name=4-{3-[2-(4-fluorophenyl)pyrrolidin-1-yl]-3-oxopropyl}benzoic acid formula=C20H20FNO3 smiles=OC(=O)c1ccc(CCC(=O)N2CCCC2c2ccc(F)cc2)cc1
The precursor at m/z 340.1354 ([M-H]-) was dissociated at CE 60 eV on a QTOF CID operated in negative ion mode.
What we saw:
[133.0450,100]
[160.0568,73]
[95.0302,68]
[135.0612,63]
[103.0548,41]
[131.0491,30]
[170.0617,25]
[162.0359,18]
[135.0674,18]
[148.0774,15]
[77.0393,12]
[113.0377,11]
[134.0389,9]
[276.1390,9]
[115.0556,9]
[222.0953,8]
Ion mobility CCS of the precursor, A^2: 185.5
